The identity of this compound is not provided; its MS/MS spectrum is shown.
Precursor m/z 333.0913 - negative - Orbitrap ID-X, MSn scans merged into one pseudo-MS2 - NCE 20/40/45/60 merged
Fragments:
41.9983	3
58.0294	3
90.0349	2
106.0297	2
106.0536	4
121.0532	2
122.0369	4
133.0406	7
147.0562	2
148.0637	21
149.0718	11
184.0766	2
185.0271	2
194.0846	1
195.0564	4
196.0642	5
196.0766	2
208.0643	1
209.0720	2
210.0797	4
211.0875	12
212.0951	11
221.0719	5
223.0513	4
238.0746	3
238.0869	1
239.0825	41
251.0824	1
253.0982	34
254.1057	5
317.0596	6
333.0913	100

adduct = [M-H]-
formula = C16H18N2O4S
smiles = COc1ccc(C)cc1S(=O)(=O)Nc1ccc(NC(C)=O)cc1
name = N-(4-{[(2-methoxy-5-methylphenyl)sulfonyl]amino}phenyl)acetamide
